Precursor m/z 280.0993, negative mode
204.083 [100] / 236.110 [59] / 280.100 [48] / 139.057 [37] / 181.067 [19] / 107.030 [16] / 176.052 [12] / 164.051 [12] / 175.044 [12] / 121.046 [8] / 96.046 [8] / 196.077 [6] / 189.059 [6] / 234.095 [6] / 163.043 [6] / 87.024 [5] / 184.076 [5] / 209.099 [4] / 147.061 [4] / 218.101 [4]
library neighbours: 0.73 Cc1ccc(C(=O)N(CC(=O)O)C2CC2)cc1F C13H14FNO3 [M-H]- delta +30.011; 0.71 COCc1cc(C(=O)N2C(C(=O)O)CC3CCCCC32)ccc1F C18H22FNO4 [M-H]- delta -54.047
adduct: [M-H]-
formula: C14H16FNO4
fragments: 236.110 C13H15FNO2-; 204.083 C12H11FNO-; 181.067 C10H10FO2-; 176.052 C10H7FNO-; 175.044 C10H6FNO-; 164.051 C9H7FNO-; 139.057 C8H8FO-; 107.030 C7H4F-
neutral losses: CO2 (carbon dioxide) to 236.110
smiles: Fc1ccc(C(=O)N(CC(=O)O)C2CC2)cc1COC
instrument: Bruker timsTOF Pro 2
collision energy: stepped 20/40/60 eV
ccs: 162.7
